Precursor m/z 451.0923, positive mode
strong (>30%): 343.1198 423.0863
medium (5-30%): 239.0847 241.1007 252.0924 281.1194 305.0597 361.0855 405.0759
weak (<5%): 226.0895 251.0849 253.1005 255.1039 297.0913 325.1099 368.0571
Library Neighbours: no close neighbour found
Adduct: [M+H]+
Formula: C17H16FN6O6P
Groups: phosphate, carbamate, benzene ring, pyridine, aryl fluoride
Smiles: Cn1nnc(-c2ccc(-c3ccc(N4CC(COP(=O)(O)O)OC4=O)cc3F)cn2)n1
Name: Tedizolid phosphate
Instrument: Orbitrap ID-X
Collision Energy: NCE 30%
